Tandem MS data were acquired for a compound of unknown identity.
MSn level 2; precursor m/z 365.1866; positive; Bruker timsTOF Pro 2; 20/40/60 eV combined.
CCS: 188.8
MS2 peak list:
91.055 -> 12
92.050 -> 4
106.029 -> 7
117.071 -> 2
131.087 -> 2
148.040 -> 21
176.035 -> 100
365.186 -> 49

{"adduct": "[M+H]+", "formula": "C22H24N2O3", "groups": "amide, lactam, benzene ring, pyrrolidine", "smiles": "CCC(c1ccccc1)C1CCCN1C(=O)c1ccc2c(c1)NC(=O)CO2"}
